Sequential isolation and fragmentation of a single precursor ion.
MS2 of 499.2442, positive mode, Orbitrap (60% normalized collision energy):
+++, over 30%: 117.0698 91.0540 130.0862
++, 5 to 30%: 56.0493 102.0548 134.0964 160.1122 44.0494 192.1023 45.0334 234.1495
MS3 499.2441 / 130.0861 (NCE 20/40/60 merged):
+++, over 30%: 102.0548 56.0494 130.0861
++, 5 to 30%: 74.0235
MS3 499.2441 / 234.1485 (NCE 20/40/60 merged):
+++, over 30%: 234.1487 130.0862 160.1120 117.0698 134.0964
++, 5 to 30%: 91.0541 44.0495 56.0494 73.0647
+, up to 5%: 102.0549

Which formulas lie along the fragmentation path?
C27H35N2O7+, minus C21H23NO5 gives C6H12NO2+
C27H35N2O7+, minus C13H15NO5 gives C14H20NO2+
Adduct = [M+H]+
Formula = C27H34N2O7
Class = Carboxylic acids and derivatives / Amino acids, peptides, and analogues
Smiles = CCOC(=O)C(CCc1ccccc1)NC(C)C(=O)N1Cc2cc(OC)c(OC)cc2CC1C(=O)O
Name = Moexipril
